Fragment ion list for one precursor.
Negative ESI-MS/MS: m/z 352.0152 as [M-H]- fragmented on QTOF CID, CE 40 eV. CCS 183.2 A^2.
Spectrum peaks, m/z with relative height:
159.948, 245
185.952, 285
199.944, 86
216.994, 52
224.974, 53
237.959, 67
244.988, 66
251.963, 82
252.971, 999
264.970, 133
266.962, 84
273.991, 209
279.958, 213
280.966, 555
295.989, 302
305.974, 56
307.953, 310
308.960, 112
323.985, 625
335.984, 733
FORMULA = C16H13Cl2NO4
SMILES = COc1c(Cl)cc(C(=O)Nc2ccc3c(c2)OCCO3)cc1Cl
